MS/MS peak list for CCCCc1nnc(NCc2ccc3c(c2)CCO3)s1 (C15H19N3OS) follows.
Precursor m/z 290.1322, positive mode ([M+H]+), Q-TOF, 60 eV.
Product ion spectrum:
strong (>30%): 133.066 [C9H9O+] 105.071 [C8H9+]
medium (5-30%): 77.039 [C6H5+] 79.055 [C6H7+] 103.055 [C8H7+]
weak (<5%): 115.055 [C9H7+]
Collision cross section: 172.1
